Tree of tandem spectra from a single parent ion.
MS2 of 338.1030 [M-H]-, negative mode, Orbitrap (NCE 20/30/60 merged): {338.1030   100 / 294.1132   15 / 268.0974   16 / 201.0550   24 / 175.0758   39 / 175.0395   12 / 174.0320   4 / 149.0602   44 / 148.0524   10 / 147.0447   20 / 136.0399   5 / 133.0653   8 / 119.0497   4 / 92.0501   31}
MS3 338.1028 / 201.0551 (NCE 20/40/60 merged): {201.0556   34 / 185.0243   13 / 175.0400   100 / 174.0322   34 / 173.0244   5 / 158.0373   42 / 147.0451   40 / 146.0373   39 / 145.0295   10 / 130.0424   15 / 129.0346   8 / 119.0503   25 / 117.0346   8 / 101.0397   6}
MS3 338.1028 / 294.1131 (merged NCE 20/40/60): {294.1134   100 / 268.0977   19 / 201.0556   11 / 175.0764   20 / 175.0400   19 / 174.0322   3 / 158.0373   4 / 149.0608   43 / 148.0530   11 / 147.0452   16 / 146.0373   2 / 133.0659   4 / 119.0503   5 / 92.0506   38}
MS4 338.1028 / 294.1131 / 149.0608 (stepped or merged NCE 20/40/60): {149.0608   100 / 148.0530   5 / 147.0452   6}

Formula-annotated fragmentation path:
C19H16NO5-, minus C7H7NO2 gives C12H9O3-
C19H16NO5-, minus CO2 gives C18H16NO3-, minus C9H7NO gives C9H9O2-
{"formula": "C19H17NO5", "smiles": "O=C(O)c1ccc(NC(=O)C2CC2c2ccc3c(c2)OCCO3)cc1"}
